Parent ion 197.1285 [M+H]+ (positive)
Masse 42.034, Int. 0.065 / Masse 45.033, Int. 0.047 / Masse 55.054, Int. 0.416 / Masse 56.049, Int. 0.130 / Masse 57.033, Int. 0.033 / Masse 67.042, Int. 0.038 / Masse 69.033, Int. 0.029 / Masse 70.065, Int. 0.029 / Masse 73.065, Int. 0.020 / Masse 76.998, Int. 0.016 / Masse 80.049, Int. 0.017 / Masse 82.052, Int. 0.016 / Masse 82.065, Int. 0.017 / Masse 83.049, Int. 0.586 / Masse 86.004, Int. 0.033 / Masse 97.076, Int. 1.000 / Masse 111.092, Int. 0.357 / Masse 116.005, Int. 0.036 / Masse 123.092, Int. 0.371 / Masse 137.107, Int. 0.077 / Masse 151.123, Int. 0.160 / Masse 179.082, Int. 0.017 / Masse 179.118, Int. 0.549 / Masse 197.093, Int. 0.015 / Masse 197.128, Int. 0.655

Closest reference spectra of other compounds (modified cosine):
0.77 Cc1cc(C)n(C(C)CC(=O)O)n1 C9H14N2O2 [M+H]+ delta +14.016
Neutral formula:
C10H16N2O2
For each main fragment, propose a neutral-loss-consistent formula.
179.118 C10H15N2O+, 123.092 C7H11N2+, 97.076 C5H9N2+, 83.049 C5H7O+, 55.054 C4H7+
Give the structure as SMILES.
Cc1cc(C)n(C(C)C(C)C(=O)O)n1
Instrument:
Orbitrap ID-X, MSn scans merged into one pseudo-MS2
Energy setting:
stepped or merged NCE 20/30/40/60
